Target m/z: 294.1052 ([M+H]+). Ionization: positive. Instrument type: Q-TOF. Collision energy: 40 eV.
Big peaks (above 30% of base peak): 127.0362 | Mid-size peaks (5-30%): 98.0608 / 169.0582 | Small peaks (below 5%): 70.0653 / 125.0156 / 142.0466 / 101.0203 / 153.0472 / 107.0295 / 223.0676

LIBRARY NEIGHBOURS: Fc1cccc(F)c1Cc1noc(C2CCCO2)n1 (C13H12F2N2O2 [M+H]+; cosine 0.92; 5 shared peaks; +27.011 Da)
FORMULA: C14H13F2N3O2
FRAGMENTS: 169.0582 C8H7F2N2+, 127.0362 C7H5F2+, 98.0608 C5H8NO+, 70.0653 C4H8N+
DIAGNOSTIC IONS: 70.0653 = pyrrolinium (proline/pyrrolidine immonium)
GROUPS: lactam; benzene ring; aryl fluoride
SMILES: CN1CC(c2nc(Cc3ccc(F)cc3F)no2)CC1=O
